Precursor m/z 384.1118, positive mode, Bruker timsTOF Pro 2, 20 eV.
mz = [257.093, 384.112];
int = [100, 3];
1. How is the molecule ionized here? [M+H]+
2. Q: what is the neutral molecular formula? C20H18ClN3O3
3. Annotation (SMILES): C(=O)(Nc1cccc(Cl)c1)c1cccc(NC(=O)Cc2c(C)noc2C)c1
